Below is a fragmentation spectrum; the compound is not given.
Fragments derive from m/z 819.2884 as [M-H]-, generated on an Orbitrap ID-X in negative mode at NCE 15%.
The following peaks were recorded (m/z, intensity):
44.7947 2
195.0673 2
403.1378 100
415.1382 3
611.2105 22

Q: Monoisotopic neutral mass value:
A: 820.2942
Q: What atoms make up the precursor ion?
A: C43H47O16-
Q: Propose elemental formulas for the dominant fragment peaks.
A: 611.2105 C32H35O12-, 415.1382 C22H23O8-
Q: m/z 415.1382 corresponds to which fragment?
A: C22H23O8-
Q: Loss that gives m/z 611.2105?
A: C11H12O4
Q: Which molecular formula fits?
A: C43H48O16
Q: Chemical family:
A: Benzene and substituted derivatives / Diphenylmethanes
Q: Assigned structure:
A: Oc1c(CC2=C(O)C(C)(C)C(=O)C(C(C)=O)=C2O)c(O)c(C(=O)CCC)c(O)c1Cc1c(O)c(CC2=C(O)C(C)(C)C(=O)C(C(C)=O)=C2O)c(O)c(C(=O)CCC)c1O
Q: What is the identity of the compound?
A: Dryocrassin ABBA
